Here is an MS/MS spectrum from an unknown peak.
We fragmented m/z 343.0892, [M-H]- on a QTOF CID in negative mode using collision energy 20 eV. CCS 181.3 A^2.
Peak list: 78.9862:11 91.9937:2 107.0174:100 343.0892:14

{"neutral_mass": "344.0961", "formula": "C15H21ClN2O3S", "groups": "amide, sulfone, aniline nitrogen, benzene ring, piperidine, aryl chloride", "smiles": "c1(N2CCCC(NC(=O)C(C)S(C)(=O)=O)C2)ccccc1Cl"}
